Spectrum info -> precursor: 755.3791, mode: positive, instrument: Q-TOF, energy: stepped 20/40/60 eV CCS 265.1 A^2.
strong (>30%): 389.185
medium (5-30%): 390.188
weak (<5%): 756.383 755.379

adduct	[2M+Na]+
formula	C22H26N2O3
groups	amide; pyridine; furan
smiles	O=C(Cn1ccccc1=O)N(Cc1ccco1)C12CC3CC(CC(C3)C1)C2
